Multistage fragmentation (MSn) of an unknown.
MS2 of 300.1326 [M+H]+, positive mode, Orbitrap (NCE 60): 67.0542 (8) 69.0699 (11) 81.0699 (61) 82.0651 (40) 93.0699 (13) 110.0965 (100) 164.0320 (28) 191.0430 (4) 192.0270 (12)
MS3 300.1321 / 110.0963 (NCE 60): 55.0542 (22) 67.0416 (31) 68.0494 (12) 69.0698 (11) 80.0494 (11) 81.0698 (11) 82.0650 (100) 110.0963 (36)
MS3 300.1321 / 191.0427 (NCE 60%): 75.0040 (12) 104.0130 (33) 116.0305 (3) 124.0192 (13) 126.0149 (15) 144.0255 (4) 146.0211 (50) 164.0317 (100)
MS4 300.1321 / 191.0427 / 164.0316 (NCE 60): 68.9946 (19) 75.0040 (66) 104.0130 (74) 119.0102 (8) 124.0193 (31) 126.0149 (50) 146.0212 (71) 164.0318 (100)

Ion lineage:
C14H17F3N3O+, minus C7H5F3N2O gives C7H12N+
C14H17F3N3O+, minus C7H11N gives C7H6F3N2O+, minus CHN gives C6H5F3NO+
FORMULA: C14H16F3N3O
SMILES: O=C(NC12CCCC1NCC2)c1cc(C(F)(F)F)ccn1
